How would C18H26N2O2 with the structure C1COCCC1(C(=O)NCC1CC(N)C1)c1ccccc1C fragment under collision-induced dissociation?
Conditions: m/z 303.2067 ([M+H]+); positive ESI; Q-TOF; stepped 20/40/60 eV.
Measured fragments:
m/z:
83.049 91.055 98.060 103.055 105.070 115.055 117.071 119.086 128.063 129.070 130.078 131.086 141.071 142.078 145.102 147.081 157.102 175.113 286.181 303.208
Int.:
6 18 2 4 51 20 36 31 2 9 6 55 7 21 27 5 27 100 94 66
Collision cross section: 171.0
